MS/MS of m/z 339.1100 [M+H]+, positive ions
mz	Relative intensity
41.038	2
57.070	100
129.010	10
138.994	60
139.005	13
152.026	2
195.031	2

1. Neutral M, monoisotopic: 338.1033
2. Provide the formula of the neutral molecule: C16H19ClN2O4
3. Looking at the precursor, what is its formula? C16H20ClN2O4+
4. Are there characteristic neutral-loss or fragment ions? 57.070 = butyl cation
5. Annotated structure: COC(=O)C1=NN(C(=O)c2cccc(Cl)c2)C(O)(C(C)(C)C)C1
6. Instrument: Orbitrap ID-X
7. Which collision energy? 60% (normalized)
